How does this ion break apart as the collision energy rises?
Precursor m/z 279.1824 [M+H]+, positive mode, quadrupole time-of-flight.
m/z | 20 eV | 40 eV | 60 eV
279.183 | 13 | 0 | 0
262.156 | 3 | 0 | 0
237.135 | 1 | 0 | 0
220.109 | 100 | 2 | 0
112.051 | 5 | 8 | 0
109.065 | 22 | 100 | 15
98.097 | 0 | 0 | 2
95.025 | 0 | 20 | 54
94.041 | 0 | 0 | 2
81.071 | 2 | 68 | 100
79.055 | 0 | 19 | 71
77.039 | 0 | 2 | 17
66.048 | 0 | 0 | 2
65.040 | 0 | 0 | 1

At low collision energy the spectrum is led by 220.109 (C11H14N3O2+); at high energy, 81.071 (C6H9+) takes over.
FRAGMENTS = 220.109 C11H14N3O2+; 109.065 C7H9O+; 95.025 C4H3N2O+; 81.071 C6H9+; 79.055 C6H7+; 77.039 C6H5+
FORMULA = C14H22N4O2
SMILES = CC(C)n1nccc1C(=O)NC1CCCCC1C(N)=O
